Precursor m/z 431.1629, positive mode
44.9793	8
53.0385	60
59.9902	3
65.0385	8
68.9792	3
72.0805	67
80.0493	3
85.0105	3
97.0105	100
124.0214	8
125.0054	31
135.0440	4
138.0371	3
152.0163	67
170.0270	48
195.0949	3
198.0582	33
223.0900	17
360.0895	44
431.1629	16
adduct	[M+H]+
formula	C22H26N2O5S
rdbe	11
groups	ester, amide, tertiary amine, benzene ring, thiophene
smiles	CCOC(=O)c1c(NC(=O)Cc2ccc3c(c2)OCO3)sc2c1CCN(C(C)C)C2
instrument	Orbitrap ID-X, MSn scans merged into one pseudo-MS2
collision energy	stepped or merged NCE 20/30/40/60
